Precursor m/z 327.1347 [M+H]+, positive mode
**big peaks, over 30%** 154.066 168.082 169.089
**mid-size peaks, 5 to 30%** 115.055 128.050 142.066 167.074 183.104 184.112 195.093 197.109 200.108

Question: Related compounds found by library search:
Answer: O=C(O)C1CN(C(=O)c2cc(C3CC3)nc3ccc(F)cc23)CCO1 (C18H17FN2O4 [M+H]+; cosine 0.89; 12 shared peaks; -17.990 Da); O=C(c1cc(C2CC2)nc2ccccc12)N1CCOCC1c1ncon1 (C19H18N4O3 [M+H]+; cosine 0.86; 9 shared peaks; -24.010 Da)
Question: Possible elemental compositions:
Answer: C18H18N2O4 (+2.4 ppm), C15H25ClF2OS (-2.6 ppm), C15H22ClF3O2 (+4.2 ppm), C18H18F4O (-6.0 ppm); 56 CHNOPSFCl formulas within 10 ppm
Question: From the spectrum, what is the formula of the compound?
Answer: C18H18N2O4
Question: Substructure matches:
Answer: carboxylic acid, amide, benzene ring, pyridine, morpholine
Question: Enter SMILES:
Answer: O=C(O)C1CN(C(=O)c2cc(C3CC3)nc3ccccc23)CCO1
Question: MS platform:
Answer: Bruker timsTOF Pro 2
Question: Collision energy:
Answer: 60 eV
Question: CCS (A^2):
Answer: 175.8
